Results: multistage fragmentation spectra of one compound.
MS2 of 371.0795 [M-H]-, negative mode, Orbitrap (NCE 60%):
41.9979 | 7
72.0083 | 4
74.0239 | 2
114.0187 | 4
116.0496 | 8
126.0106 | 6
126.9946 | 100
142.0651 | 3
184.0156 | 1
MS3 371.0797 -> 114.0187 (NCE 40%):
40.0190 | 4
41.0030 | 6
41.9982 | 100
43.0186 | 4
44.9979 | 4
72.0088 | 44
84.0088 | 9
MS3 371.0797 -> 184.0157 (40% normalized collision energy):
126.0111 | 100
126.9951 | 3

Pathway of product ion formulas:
C19H16ClN2O4- -(C15H12ClNO)-> C4H4NO3-
C19H16ClN2O4- -(C11H9NO2)-> C8H7ClNO2-
Which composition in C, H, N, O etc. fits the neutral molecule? C19H17ClN2O4. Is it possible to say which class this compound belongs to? Organic acids and derivatives > Carboxylic acids and derivatives > Amino acids, peptides, and analogues. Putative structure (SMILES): O=C(COc1ccc(Cl)cc1)NC(Cc1c[nH]c2ccccc12)C(=O)O.
